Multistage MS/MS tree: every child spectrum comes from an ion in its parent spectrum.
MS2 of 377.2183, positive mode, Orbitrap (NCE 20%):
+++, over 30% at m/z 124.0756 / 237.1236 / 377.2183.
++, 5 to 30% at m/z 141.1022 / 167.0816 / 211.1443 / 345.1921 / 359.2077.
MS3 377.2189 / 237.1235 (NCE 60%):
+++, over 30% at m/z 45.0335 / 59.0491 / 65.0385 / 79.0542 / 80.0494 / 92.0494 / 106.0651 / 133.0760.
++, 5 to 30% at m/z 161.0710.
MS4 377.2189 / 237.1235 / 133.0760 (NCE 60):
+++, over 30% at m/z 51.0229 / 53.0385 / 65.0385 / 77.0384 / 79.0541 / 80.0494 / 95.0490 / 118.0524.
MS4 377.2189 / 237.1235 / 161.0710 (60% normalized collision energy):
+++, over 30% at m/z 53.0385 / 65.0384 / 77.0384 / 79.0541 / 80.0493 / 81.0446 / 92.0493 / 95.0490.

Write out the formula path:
C19H29N4O4+, minus C7H12N2O gives C12H17N2O3+, minus C4H8O3 gives C8H9N2+
C19H29N4O4+, minus C7H12N2O gives C12H17N2O3+, minus C3H8O2 gives C9H9N2O+
Adduct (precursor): [M+H]+. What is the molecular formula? C19H28N4O4. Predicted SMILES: COCCn1nc2c(c1C(=O)NCCc1nc(C)oc1C)CC(C)OC2C.
